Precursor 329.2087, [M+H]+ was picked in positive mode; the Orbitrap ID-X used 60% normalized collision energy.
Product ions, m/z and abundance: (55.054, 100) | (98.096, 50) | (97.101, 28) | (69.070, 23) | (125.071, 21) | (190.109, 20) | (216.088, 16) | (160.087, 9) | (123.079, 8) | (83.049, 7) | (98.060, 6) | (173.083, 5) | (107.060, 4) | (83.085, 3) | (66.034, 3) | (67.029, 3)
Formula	C17H24N6O
Name	N-[1-(4,6-dimethylpyrimidin-2-yl)-1H-pyrazol-5-yl]-2,2,4-trimethylpyrrolidine-1-carboxamide
Smiles	Cc1cc(C)nc(-n2nccc2NC(=O)N2CC(C)CC2(C)C)n1
